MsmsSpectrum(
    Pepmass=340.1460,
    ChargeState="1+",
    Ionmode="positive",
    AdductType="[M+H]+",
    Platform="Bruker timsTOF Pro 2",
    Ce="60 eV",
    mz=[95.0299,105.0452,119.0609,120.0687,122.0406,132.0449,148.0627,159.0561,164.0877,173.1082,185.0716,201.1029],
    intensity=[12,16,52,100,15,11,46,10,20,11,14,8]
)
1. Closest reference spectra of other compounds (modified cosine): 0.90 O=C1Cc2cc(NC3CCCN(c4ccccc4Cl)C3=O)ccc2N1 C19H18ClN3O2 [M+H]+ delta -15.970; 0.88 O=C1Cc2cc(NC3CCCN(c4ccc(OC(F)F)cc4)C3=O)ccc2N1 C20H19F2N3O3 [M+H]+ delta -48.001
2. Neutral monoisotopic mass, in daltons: 339.1383
3. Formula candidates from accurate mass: C10H20F2N7O2P (+0.9 ppm), C19H18FN3O2 (+1.2 ppm), C14H27ClNO4P (+6.2 ppm), C15H24ClF2NO3 (-7.5 ppm), C17H17F4N3 (+8.4 ppm); 48 CHNOPSFCl formulas within 10 ppm
4. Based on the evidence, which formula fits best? C19H18FN3O2
5. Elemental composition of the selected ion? C19H19FN3O2+
6. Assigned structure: Fc1cccc(N2CCCC(Nc3ccc4c(c3)CC(=O)N4)C2=O)c1
